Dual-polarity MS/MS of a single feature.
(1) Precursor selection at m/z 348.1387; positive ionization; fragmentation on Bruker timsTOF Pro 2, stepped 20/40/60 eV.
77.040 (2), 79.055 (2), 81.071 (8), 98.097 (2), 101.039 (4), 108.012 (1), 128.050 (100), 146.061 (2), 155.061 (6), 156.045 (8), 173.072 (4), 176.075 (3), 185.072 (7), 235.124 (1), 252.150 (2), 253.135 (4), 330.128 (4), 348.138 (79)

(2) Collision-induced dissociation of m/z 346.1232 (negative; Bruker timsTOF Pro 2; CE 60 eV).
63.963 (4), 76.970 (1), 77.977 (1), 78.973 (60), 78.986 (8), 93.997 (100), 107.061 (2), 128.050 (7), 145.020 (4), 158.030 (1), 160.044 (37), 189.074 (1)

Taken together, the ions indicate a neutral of 347.1314 from 348.1387 as [M+H]+, 347.1305 from 346.1232 as [M-H]-.
FORMULA: C17H21N3O3S
FRAGMENTS: from the [M+H]+ precursor, 185.072 C11H9N2O+, 156.045 C10H6NO+, 155.061 C10H7N2+, 128.050 C9H6N+, 81.071 C6H9+
SMILES: CS(=O)(=O)NC1CCCC1CNC(=O)c1nccc2ccccc12
NAME: N-[(2-methanesulfonamidocyclopentyl)methyl]isoquinoline-1-carboxamide
